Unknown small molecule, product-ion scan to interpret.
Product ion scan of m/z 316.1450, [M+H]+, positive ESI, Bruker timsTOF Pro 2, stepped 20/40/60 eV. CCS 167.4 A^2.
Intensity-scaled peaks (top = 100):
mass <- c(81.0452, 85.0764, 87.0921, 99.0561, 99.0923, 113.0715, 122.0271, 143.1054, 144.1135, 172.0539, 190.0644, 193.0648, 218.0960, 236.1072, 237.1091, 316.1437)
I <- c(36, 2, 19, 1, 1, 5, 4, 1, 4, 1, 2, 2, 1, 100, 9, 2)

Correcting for [M+H]+, the parent compound comes out at 316.1450 - 1.0073 = 315.1377 Da.
How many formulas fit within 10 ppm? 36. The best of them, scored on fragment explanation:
C17H18FN3O2 -1.8 ppm, 98%
C8H20F2N7O2P -2.2 ppm, 98%
C10H15F2N9O +3.0 ppm, 100%
C12H21N5O3S +3.8 ppm, 100%
C13H22N3O4P +9.3 ppm, 100%
Tied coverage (C12H21N5O3S / C10H15F2N9O). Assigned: C12H21N5O3S | +3.8 ppm | RDBE 5
Main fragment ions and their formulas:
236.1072 C8H18N3O3S+, loss of C4H4N2
144.1135 C6H14N3O+, loss of C6H8N2O2S
113.0715 C5H9N2O+, loss of C7H13N3O2S
87.0921 C4H11N2+, loss of C8H11N3O3S
81.0452 C4H5N2+, loss of C8H17N3O3S
Likely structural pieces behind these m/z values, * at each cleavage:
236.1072 *N1CCN(C(=O)CNS(=O)(=O)CC)CC1
144.1135 *NCC(=O)N1CCN(*)CC1
113.0715 *C(=O)N1CCN(*)CC1
87.0921 *N1CCN(*)CC1
Our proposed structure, CCS(=O)(=O)NCC(=O)N1CCN(Cc2cn[nH]c2)CC1, matches the formula C12H21N5O3S.
